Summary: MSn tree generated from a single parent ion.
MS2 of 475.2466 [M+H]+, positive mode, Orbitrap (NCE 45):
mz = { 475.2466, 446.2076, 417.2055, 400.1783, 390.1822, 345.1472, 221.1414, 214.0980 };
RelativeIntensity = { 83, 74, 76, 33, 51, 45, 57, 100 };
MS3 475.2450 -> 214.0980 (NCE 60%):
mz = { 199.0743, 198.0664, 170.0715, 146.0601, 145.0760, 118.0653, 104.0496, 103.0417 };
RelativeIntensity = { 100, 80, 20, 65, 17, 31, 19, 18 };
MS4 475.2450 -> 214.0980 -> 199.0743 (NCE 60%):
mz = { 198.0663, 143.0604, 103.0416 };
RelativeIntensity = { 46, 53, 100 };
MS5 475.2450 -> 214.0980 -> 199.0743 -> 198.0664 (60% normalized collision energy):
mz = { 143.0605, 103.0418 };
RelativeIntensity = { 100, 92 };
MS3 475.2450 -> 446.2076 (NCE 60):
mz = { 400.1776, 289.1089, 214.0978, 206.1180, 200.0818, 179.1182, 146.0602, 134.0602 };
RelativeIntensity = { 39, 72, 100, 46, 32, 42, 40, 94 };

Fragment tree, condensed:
C26H31N6O3+ -(C14H19N3O2)-> C12H12N3O+ -(CH3)-> C11H9N3O+ -(H)-> C11H8N3O+
C26H31N6O3+ -(C2H5)-> C24H26N6O3+
1. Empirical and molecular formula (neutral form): C26H30N6O3
2. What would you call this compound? XMD8-92
3. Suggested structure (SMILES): c1(Nc2ncc3c(n2)N(C)c2ccccc2C(=O)N3C)ccc(N2CCC(O)CC2)cc1OCC
